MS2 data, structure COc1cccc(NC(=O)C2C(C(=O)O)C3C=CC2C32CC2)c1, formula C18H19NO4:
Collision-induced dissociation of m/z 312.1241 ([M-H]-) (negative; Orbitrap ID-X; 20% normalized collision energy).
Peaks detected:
s, 30-100%: m/z 99.0082 312.1245
m, 5-30%: m/z 212.1069 268.1345 294.1137
